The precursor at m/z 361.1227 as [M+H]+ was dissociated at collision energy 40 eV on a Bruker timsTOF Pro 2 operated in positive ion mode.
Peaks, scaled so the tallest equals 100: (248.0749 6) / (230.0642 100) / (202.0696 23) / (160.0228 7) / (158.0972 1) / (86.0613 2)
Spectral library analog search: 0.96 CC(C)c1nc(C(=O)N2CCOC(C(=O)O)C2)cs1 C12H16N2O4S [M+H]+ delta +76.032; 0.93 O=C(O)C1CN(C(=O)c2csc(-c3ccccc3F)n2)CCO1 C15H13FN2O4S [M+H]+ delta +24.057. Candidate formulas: C17H18FN4O2P (+0.8 ppm), C18H20N2O4S (+2.9 ppm), C14H24F3O3PS (+5.1 ppm), C17H19F3O5 (-8.4 ppm); 106 CHNOPSFCl formulas within 10 ppm. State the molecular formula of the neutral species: C18H20N2O4S. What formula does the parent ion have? C18H21N2O4S+. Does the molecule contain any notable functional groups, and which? carboxylic acid; amide; benzene ring; morpholine; thiazole. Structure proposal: CC(C)c1ccc(-c2nc(C(=O)N3CCOCC3C(=O)O)cs2)cc1.
